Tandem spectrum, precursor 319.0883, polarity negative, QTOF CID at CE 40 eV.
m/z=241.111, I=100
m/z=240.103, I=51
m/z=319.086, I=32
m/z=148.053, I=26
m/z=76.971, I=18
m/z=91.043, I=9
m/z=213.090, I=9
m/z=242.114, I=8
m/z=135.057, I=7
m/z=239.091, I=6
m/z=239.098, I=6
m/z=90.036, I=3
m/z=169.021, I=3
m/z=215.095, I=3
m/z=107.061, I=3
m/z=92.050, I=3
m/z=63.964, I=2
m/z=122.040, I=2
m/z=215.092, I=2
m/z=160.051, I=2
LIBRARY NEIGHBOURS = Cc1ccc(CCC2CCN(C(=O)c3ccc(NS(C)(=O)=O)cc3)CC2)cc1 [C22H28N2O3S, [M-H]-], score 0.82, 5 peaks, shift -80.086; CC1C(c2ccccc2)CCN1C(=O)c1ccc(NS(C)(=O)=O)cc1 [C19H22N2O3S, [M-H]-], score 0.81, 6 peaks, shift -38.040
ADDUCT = [M-H]-
NEUTRAL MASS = 320.0943
FORMULA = C14H16N4O3S
GROUPS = amide, aniline nitrogen, sulfonamide, benzene ring, pyrazole
SMILES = n12nc(NC(=O)c3cccc(NS(C)(=O)=O)c3)cc1CCC2
